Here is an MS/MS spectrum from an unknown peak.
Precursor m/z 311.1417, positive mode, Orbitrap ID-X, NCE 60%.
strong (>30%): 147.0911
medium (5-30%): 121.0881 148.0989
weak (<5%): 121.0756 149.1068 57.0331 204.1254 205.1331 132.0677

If [M+H]+ is correct, the neutral compound is 311.1417 - 1.0073 = 310.1344 Da.
Taking C15H22N2O3S from the 18 candidates at 5 ppm (-2.2 ppm error, RDBE 6).
MS2 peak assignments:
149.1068 C9H13N2+, loss of C6H10O3S
148.0989 C9H12N2+, loss of C6H11O3S
147.0911 C9H11N2+, loss of C6H12O3S
121.0881 C8H11N+, loss of C7H12NO3S
Pieces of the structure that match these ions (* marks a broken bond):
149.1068 *Nc1ccc2c(c1)CCCN2*
148.0989 *Nc1ccc2c(c1)CCCN2*
147.0911 *Nc1ccc2c(c1)CCCN2*
The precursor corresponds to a C15H22N2O3S species with structure CCC(=O)N1CCCc2cc(NS(=O)(=O)C(C)C)ccc21.
